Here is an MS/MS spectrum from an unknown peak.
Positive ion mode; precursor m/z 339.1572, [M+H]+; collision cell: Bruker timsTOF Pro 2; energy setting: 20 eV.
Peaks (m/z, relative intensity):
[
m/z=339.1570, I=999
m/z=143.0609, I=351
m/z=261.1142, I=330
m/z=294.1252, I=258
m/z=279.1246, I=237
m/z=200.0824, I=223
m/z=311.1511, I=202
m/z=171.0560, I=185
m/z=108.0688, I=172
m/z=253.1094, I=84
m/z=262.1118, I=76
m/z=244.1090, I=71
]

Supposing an [M+H]+ ion, M works out to 339.1572 - 1.0073 = 338.1499 Da.
Considering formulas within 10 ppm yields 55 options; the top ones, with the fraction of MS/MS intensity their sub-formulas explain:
C14H19FN6O3 -1.0 ppm, 70%
C10H23F4N4O2P +1.3 ppm, 69%
C9H20ClFN10O +1.5 ppm, 69%
C17H18N6O2 +2.4 ppm, 97%
C15H23N4O3P -2.5 ppm, 61%
C17H18N6O2 explains the most fragment signal, so it is taken as the formula (+2.4 ppm, 12 rings plus double bonds).
Fragment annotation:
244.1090 C13H14N3O2+, loss of C4H5N3
200.0824 C11H10N3O+, loss of C6H9N3O
171.0560 C10H7N2O+, loss of C7H12N4O
143.0609 C9H7N2+, loss of C8H12N4O2
108.0688 C6H8N2+, loss of C11H11N4O2
Bond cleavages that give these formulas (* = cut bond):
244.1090 *C(CN(*)C(=O)c1cc(-n2cccc2)ccn1)OC
171.0560 *C(=O)c1cc(-n2cccc2)ccn1
143.0609 *c1cc(-n2cccc2)ccn1
Taken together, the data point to 2-[(3S,4S)-3-methoxy-4-(1H-1,2,3-triazol-4-yl)pyrrolidine-1-carbonyl]-4-(1H-pyrrol-1-yl)pyridine (C17H18N6O2; COC1CN(C(=O)c2cc(-n3cccc3)ccn2)CC1c1c[nH]nn1).
